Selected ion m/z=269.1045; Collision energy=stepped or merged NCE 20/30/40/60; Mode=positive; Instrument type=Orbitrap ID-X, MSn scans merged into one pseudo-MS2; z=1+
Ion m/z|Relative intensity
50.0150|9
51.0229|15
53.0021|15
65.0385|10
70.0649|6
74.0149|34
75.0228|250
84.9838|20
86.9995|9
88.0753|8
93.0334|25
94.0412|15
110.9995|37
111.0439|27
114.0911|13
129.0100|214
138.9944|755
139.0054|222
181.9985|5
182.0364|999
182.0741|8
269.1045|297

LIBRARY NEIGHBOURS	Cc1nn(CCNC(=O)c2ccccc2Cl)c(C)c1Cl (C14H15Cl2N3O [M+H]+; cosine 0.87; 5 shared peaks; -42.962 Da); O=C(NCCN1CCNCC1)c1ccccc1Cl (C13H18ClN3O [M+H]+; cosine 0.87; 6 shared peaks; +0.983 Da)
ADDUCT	[M+H]+
NEUTRAL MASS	268.0979
CANDIDATE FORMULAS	C11H13FN4O3 (+0.2 ppm), C8H18Cl2N6 (+0.8 ppm), C12H17N2O3P (-1.7 ppm), C13H17ClN2O2 (-2.4 ppm); 11 CHNOPSFCl formulas within 5 ppm
FORMULA	C13H17ClN2O2
PRECURSOR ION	C13H18ClN2O2+
FRAGMENTS	182.0364 C9H9ClNO+, 138.9944 C7H4ClO+, 110.9995 C6H4Cl+, 75.0228 C6H3+, 74.0149 C6H2+
SMILES	C1CN(CCNC(=O)c2ccc(Cl)cc2)CCO1
NAME	moclobemide
